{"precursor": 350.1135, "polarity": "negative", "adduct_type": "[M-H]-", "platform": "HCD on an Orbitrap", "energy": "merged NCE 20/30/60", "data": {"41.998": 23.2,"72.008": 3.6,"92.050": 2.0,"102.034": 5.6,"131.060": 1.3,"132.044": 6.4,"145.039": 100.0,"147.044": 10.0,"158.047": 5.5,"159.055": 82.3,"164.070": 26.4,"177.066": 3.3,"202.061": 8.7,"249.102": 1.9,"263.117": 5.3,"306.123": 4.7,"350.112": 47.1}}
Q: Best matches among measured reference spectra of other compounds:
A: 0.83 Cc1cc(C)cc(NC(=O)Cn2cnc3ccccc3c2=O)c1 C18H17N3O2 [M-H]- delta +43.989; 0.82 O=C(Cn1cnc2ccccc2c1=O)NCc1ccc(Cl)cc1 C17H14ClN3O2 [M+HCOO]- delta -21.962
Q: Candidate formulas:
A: C9H23F2N5O3S2 (-0.7 ppm), C19H17N3O4 (-3.2 ppm), C12H22N3O7P (+3.5 ppm), C10H19FN7O4P (-3.5 ppm), C13H22ClF4NO3 (-4.7 ppm); 38 CHNOPSFCl formulas within 5 ppm
Q: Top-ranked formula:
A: C19H17N3O4
Q: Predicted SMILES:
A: c1ccc2c(=O)n(CC(=O)NC(Cc3ccccc3)C(=O)O)cnc2c1
